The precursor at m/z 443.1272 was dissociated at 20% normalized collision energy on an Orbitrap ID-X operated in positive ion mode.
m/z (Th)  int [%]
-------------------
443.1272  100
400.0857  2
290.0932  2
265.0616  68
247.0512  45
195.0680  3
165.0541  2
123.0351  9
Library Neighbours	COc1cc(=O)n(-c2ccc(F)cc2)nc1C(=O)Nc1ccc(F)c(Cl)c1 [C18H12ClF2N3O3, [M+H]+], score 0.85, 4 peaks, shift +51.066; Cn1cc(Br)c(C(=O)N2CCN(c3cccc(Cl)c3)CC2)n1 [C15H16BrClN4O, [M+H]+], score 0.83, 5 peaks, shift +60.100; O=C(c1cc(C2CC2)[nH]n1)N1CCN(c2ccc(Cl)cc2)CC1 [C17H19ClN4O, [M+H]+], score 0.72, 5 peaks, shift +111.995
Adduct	[M+H]+
Formula	C22H20ClFN4O3
Fragments	265.0616 C15H9N2O3+, 247.0512 C12H8FN2O3+
Smiles	O(C)c1cc(=O)n(-c2ccc(F)cc2)nc1C(=O)N1CCN(c2cccc(Cl)c2)CC1
